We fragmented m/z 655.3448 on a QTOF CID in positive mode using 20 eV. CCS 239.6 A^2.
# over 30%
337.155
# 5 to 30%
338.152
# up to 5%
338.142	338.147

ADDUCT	[2M+Na]+
FORMULA	C18H24N2O3
